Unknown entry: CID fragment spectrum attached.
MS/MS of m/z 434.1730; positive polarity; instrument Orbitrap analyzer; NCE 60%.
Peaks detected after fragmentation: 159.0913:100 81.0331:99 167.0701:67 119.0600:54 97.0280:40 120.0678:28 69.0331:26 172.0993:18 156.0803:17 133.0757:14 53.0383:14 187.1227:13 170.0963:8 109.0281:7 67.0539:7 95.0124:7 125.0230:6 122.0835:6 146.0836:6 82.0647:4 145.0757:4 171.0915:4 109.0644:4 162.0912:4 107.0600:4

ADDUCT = [M+H]+
NEUTRAL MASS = 433.1671
PRECURSOR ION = C21H28N3O5S+
FRAGMENTS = 167.0701 C9H11O3+, 159.0913 C10H11N2+, 119.0600 C7H7N2+, 97.0280 C5H5O2+, 81.0331 C5H5O+
FORMULA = C21H27N3O5S
RDBE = 10
GROUPS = amide, aniline nitrogen, sulfonamide, benzene ring, piperidine, furan
SMILES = CC(C)OCc1ccc(C(=O)N2CCC(N3c4ccccc4N(C)S3(=O)=O)CC2)o1
